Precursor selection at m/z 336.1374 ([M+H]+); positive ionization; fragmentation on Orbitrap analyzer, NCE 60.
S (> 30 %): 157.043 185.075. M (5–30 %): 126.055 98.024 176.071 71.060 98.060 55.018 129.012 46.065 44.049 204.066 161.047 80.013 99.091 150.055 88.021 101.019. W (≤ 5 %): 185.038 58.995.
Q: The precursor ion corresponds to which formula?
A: C16H22N3O3S+
Q: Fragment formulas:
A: 185.075 C8H13N2OS+; 157.043 C6H9N2OS+; 126.055 C6H8NO2+
Q: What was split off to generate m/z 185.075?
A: C8H9NO2
Q: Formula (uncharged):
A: C16H21N3O3S
Q: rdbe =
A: 8
Q: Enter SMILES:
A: CCN=C1SC(C(=O)Nc2ccccc2OC)CC(=O)N1CC
Q: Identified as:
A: 3-ethyl-2-(ethylimino)-N-(2-methoxyphenyl)-4-oxo-1,3-thiazinane-6-carboxamide
